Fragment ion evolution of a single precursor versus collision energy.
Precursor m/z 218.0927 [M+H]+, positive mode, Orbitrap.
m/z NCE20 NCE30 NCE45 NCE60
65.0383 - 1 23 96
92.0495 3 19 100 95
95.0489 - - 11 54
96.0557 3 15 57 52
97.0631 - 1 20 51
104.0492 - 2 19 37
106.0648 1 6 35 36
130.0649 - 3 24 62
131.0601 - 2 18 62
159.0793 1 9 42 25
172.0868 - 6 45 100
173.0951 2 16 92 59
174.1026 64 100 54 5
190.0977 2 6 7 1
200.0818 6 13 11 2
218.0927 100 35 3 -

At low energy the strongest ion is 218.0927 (C11H12N3O2+), but at high energy 172.0868 (C10H10N3+) outgrows it.
Peak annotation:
200.0818 C11H10N3O+, 174.1026 C10H12N3+, 173.0951 C10H11N3+, 172.0868 C10H10N3+, 159.0793 C9H9N3+, 104.0492 C7H6N+, 97.0631 C4H7N3+, 96.0557 C4H6N3+
Which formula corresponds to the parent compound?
C11H11N3O2
Name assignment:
4-[(1-methyl-1H-pyrazol-3-yl)amino]benzoic acid
Annotation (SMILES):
n1c(Nc2ccc(C(=O)O)cc2)ccn1C
